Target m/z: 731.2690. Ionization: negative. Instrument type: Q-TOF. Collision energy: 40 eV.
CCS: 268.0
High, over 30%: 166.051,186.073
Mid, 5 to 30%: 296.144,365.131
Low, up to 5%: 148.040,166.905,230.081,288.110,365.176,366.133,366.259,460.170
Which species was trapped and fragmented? [2M-H]-
What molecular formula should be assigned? C21H19FN2O3
For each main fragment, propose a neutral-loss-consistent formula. 365.131 C21H18FN2O3-, 186.073 C12H9FN-, 166.051 C8H8NO3-
Structural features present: amide, phenol, methoxy, benzene ring, indole, aryl fluoride
Enter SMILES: O=C(c1ccc(OC)cc1O)N1CC=C(c2c[nH]c3cc(F)ccc23)CC1
